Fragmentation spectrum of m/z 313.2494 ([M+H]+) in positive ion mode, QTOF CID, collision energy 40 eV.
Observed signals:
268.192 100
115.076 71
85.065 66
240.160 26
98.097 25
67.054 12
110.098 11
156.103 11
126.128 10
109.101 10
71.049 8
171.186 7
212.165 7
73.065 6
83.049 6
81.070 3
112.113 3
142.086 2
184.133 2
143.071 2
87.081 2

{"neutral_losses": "C2H7N (dimethylamine or ethylamine) to 268.192", "formula": "C17H32N2O3", "smiles": "CC1CCCC(CCN(C)C)N1C(=O)COCC1CCCO1"}
